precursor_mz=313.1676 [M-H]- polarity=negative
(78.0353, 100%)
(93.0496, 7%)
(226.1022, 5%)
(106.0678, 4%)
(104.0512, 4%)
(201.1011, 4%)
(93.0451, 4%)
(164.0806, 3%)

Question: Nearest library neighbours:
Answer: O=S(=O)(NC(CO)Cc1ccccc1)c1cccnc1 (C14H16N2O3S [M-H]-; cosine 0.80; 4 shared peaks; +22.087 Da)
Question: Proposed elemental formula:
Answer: C17H22N4O2
Question: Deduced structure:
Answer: CCc1cnccc1C(=O)NC1CCC(Cc2nnc(C)o2)C1
Question: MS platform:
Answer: Bruker timsTOF Pro 2
Question: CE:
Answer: 60 eV
Question: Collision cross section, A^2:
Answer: 180.4
